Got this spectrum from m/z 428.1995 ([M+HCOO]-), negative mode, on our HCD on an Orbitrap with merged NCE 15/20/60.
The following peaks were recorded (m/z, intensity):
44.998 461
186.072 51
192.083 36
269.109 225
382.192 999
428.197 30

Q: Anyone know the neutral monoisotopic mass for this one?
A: 383.2009
Q: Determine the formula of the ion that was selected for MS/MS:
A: C23H27FN3O4-
Q: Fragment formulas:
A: 382.192 C22H25FN3O2-, 192.083 C11H11FNO-, 186.072 C12H9FN-
Q: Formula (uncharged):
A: C22H26FN3O2
Q: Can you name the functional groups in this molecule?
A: amide, benzene ring, pyridine, aryl fluoride
Q: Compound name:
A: Losmapimod
Q: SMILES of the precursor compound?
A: Cc1c(F)cc(C(=O)NC2CC2)cc1-c1ccc(C(=O)NCC(C)(C)C)cn1
